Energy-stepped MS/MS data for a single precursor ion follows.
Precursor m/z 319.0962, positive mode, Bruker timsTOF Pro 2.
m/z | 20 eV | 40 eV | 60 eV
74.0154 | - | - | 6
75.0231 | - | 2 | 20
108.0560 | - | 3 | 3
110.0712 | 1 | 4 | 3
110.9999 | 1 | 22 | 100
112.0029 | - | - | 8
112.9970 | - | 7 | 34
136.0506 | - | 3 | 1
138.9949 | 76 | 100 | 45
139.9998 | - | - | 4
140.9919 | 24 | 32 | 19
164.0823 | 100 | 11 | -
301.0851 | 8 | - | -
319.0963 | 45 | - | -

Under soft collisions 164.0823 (C8H10N3O+) leads; under hard collisions 110.9999 (C6H4Cl+) leads.
Adduct	[M+H]+
Formula	C15H15ClN4O2
Smiles	Cn1cc(N2CCC(NC(=O)c3ccccc3Cl)C2=O)cn1
